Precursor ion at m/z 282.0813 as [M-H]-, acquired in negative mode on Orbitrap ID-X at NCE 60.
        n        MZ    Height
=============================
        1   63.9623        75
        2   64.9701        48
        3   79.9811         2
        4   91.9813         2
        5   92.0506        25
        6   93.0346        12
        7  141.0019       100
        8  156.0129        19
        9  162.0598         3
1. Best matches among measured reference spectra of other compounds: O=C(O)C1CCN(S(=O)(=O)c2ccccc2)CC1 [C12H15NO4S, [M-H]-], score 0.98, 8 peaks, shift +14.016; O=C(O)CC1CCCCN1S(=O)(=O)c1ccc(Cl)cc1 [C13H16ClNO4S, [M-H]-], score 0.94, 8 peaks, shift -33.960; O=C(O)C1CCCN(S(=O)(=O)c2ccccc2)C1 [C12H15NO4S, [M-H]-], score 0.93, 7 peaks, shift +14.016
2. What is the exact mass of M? 283.0878
3. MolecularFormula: C13H17NO4S
4. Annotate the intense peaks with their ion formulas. 162.0598 C6H12NO2S-, 156.0129 C6H6NO2S-, 141.0019 C6H5O2S-, 93.0346 C6H5O-, 64.9701 HO2S-, 63.9623 O2S-
5. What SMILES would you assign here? O=C(O)CC1CCCN(S(=O)(=O)c2ccccc2)C1
